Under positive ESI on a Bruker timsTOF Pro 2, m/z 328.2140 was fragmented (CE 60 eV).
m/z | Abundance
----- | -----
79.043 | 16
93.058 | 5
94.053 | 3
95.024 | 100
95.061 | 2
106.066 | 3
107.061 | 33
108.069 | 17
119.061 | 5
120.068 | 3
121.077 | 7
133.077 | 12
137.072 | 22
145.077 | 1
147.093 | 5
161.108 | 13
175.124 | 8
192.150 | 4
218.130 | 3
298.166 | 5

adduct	[M+H]+
formula	C18H25N5O
fragments	137.072 C7H9N2O+; 108.069 C6H8N2+; 107.061 C6H7N2+; 95.024 C4H3N2O+; 79.043 C5H5N+
smiles	CCCn1cc(C(=O)NCC2CCN(c3ccncc3)CC2)cn1
